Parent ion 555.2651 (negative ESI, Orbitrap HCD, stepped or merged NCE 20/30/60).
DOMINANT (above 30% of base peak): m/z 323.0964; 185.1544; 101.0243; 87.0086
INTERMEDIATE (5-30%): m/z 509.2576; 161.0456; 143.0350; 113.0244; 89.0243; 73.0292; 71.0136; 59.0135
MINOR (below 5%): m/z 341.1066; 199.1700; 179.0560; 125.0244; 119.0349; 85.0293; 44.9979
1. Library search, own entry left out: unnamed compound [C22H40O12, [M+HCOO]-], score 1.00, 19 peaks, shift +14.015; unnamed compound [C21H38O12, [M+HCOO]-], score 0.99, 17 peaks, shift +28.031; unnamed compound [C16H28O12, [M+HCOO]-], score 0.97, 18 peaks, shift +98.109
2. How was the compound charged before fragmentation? [M+HCOO]-
3. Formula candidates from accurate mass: C26H32F2N8O (+0.4 ppm), C23H42O12 (-1.4 ppm), C27H43ClN2O3S (-2.7 ppm), C27H42O7S (+3.5 ppm); 107 CHNOPSFCl formulas within 5 ppm
4. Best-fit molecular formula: C23H42O12
5. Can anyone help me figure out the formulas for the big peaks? 185.1544 C11H21O2-, 101.0243 C4H5O3-, 87.0086 C3H3O3-
6. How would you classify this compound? Saccharolipids
7. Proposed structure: CC(C)CCCCCCCC(=O)OCC1OC(OC2OC(CO)C(O)C(O)C2O)C(O)C(O)C1O
